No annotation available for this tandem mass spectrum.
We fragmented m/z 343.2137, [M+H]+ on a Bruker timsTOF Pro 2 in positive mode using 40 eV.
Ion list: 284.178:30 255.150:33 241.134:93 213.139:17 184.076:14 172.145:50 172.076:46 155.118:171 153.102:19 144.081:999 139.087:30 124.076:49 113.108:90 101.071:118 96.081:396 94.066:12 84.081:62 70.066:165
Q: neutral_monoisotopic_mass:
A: 342.2056
Q: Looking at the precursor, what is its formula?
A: C19H27N4O2+
Q: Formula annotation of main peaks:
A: 155.118 C8H15N2O+, 144.081 C10H10N+, 96.081 C6H10N+
Q: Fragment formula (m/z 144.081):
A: C10H10N+
Q: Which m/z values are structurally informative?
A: 84.081 = tetrahydropyridinium (piperidine type)
Q: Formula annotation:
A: C19H26N4O2
Q: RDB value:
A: 9
Q: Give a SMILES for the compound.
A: CNC(=O)CN1CCC(NC(=O)Cc2c[nH]c3cc(C)ccc23)CC1
Q: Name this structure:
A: N-methyl-2-{4-[2-(6-methyl-1H-indol-3-yl)acetamido]piperidin-1-yl}acetamide
